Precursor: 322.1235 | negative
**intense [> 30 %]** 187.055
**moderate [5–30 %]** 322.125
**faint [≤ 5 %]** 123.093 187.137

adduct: [M-H]-
neutral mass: 323.1304
formula: C15H21N3O3S
fragments: 187.055 C7H11N2O2S-, 123.093 C7H11N2-
smiles: CC(C)Cn1cnc(S(=O)(=O)NC(CO)c2ccccc2)c1
instrument: Bruker timsTOF Pro 2
collision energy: 20 eV
ccs: 178.1
